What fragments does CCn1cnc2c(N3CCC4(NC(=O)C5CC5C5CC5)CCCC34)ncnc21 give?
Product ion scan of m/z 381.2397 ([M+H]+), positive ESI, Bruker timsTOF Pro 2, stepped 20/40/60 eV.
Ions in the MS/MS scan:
81.071 3
136.063 4
148.063 10
164.094 13
176.094 26
228.125 7
256.157 27
273.183 12
274.179 2
381.242 100
